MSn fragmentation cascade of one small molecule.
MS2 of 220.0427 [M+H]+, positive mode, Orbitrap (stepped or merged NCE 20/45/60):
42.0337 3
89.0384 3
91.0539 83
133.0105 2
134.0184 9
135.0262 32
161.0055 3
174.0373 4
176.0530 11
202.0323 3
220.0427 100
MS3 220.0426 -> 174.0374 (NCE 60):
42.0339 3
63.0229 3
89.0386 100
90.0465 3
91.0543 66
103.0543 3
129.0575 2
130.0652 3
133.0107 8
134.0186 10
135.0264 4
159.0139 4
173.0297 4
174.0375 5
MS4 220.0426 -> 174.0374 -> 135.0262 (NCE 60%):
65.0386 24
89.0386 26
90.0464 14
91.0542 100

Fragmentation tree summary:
C11H10NO2S+ -(CH2O2)-> C10H8NS+ -(C2HN)-> C8H7S+
{"formula": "C11H9NO2S", "smiles": "c1(-c2csc(C)n2)ccc(C(=O)O)cc1"}
